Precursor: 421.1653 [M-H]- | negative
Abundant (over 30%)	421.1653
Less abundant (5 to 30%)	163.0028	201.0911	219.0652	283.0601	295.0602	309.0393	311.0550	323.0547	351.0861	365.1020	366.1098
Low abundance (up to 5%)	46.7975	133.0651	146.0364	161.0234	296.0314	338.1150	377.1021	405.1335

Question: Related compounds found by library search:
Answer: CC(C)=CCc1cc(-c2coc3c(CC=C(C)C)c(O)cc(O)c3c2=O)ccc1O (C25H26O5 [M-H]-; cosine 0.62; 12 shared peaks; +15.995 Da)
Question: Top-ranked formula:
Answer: C25H26O6
Question: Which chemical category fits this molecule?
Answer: Phenylpropanoids and polyketides > Flavonoids
Question: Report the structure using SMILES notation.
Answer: CC(C)=CCc1cc(-c2cc(=O)c3c(O)cc(O)c(CC=C(C)C)c3o2)cc(O)c1O
Question: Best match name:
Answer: Epimedokoreanin B
Question: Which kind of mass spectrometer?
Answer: Orbitrap ID-X
Question: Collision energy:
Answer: stepped or merged NCE 20/60
